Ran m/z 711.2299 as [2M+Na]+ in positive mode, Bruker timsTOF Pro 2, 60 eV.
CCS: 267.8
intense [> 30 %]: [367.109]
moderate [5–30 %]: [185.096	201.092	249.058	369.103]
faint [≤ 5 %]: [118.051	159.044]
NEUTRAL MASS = 344.1195
FORMULA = C18H20N2O3S
FRAGMENTS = 249.058 C13H13O3S+; 185.096 C13H13O+
SMILES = c1cc2cc(OCCC)ccc2cc1S(=O)(=O)n1nc(C)cc1C
